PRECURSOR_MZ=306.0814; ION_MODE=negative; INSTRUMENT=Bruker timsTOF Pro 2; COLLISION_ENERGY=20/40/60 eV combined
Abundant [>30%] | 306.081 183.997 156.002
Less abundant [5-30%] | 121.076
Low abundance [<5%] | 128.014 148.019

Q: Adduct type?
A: [M-H]-
Q: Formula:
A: C15H15ClFN3O
Q: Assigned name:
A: N-[(3-chloro-4-fluorophenyl)methyl]-5-cyclopropyl-1-methyl-1H-pyrazole-3-carboxamide
Q: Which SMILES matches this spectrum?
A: Fc1ccc(CNC(=O)c2cc(C3CC3)n(C)n2)cc1Cl
